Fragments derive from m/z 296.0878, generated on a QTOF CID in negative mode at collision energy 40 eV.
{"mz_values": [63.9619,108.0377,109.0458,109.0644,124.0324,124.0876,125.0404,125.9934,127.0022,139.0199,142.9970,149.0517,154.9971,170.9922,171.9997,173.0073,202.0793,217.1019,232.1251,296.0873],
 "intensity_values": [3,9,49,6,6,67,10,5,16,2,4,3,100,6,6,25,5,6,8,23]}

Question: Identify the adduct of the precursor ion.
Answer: [M-H]-
Question: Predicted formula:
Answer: C13H16FN3O2S
Question: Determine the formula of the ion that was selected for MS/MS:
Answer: C13H15FN3O2S-
Question: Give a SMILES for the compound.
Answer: c1c(F)ccc(C)c1S(=O)(=O)Nc1c(C)c(C)nn1C
